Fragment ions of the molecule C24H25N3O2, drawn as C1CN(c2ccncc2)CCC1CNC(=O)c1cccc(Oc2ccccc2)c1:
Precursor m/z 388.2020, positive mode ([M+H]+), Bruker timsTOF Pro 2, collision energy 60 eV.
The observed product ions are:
(79.0421, 13) C5H5N+ / (107.0608, 20) C6H7N2+ / (108.0685, 15) C6H8N2+ / (115.0546, 21) / (133.0771, 9) C8H9N2+ / (141.0702, 100) C11H9+ / (169.0650, 20) C12H9O+ / (197.0602, 40) C13H9O2+
